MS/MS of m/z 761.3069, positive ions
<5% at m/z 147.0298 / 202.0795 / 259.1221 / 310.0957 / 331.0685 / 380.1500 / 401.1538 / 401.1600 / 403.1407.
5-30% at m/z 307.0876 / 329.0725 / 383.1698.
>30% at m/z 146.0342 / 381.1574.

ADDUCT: [2M+H]+
NEUTRAL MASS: 380.1485
FORMULA: C20H20N4O4
SMILES: O=C(NCC1(c2ccc3c(c2)OCO3)CCOCC1)c1cnn2cccnc12
NAME: N-{[4-(1,3-dioxaindan-5-yl)oxan-4-yl]methyl}pyrazolo[1,5-a]pyrimidine-3-carboxamide
INSTRUMENT: Bruker timsTOF Pro 2
COLLISION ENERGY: 20/40/60 eV combined
CCS: 257.0
